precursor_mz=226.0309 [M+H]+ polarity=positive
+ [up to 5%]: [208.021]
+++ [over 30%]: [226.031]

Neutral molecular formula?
C10H5F2NO3
What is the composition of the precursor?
C10H6F2NO3+
Which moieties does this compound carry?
carboxylic acid, benzene ring, pyridine, aryl fluoride
Top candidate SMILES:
O=C(O)c1c[nH]c2cc(F)c(F)cc2c1=O
Instrument:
Orbitrap ID-X
CE:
NCE 20
